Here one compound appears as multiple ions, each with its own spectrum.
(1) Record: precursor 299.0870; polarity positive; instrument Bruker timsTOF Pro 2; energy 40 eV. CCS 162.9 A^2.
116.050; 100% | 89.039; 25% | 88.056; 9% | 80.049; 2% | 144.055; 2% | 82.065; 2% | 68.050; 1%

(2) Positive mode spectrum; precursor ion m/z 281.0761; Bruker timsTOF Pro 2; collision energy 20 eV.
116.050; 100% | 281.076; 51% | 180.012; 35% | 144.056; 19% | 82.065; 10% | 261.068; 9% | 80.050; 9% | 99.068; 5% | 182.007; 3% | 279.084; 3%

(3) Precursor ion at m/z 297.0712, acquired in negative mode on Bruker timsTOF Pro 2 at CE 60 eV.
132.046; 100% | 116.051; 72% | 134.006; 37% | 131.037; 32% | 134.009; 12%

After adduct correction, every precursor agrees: 298.0797 from 299.0870 as [M+H]+, 298.0794 from 281.0761 as [M+H-H2O]+, 298.0785 from 297.0712 as [M-H]-.
1. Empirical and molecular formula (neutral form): C13H15FN2O3S
2. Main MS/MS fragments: from the [M+H]+ precursor, 116.050 C5H7FNO+, 89.039 C7H5+, 88.056 C4H7FN+
3. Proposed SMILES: Cc1ccc(C#N)cc1S(=O)(=O)N1CC(F)CC1CO
